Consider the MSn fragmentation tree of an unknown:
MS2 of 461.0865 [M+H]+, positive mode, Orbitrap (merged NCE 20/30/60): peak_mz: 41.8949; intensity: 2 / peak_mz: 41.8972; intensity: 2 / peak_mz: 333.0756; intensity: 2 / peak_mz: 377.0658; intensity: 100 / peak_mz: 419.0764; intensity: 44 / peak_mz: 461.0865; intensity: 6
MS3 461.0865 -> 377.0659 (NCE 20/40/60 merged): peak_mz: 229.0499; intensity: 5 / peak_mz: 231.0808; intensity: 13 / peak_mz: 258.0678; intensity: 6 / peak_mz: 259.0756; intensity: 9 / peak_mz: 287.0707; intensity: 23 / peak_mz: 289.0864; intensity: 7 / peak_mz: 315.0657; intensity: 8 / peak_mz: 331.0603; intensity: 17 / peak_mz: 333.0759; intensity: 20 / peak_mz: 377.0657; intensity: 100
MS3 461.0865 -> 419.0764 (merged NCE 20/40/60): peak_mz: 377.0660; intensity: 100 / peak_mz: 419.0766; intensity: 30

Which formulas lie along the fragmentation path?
C25H17O9+ -(C4H4O2)-> C21H13O7+
C25H17O9+ -(C2H2O)-> C23H15O8+
{"formula": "C25H16O9", "class": "Benzopyrans / 1-benzopyrans", "smiles": "CC(=O)Oc1ccc2c(c1)Oc1cc(OC(C)=O)ccc1C21OC(=O)c2cc(C(=O)O)ccc21", "name": "5-Carboxyfluorescein diacetate"}
